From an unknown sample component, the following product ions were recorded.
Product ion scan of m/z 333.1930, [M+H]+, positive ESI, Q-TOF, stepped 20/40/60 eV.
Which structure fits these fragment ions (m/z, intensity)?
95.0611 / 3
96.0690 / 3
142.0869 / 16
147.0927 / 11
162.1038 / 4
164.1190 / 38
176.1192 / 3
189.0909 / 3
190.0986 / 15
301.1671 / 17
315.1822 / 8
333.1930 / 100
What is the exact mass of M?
332.1848
Formula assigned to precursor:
C17H25N4O3+
Fragmentation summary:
315.1822 C17H23N4O2+; 301.1671 C16H21N4O2+; 190.0986 C10H12N3O+; 164.1190 C9H14N3+; 162.1038 C9H12N3+; 147.0927 C9H11N2+; 142.0869 C7H12NO2+; 95.0611 C5H7N2+
How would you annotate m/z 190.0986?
C10H12N3O+
Which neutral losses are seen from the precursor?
H2O (water) to 315.1822, CH4O (methanol) to 301.1671
Which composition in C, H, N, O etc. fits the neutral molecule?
C17H24N4O3
What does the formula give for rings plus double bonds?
8
Which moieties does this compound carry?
amide; methoxy; aniline nitrogen; carbamate; pyridine; piperidine; pyrrolidine
SMILES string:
COC(=O)N1CCCC(C(=O)Nc2ccc(N3CCCC3)cn2)C1
Title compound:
methyl 3-{[5-(pyrrolidin-1-yl)pyridin-2-yl]carbamoyl}piperidine-1-carboxylate
